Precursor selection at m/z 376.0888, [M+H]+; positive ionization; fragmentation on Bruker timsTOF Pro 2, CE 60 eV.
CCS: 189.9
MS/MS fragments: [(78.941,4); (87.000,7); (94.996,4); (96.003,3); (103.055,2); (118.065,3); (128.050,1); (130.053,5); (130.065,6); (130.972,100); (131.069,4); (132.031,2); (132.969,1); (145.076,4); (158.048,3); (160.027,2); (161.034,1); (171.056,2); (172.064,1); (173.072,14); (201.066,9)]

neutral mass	375.0808
precursor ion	C18H19ClN3O2S+
fragments	201.066 C11H9N2O2+, 173.072 C10H9N2O+, 145.076 C9H9N2+, 130.972 C5H4ClS+, 130.053 C8H6N2+
formula	C18H18ClN3O2S
groups	amide; benzene ring; thiophene; imidazole; aryl chloride
smiles	c12cc(C(=O)N(CC)Cc3ccc(Cl)s3)ccc1[nH]c(=O)n2C1CC1
